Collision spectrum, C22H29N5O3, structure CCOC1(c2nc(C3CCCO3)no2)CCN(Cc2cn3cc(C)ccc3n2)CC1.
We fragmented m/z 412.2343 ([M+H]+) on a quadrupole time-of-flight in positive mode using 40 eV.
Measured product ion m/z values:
119.061:5 145.077:100 174.103:21 226.135:6
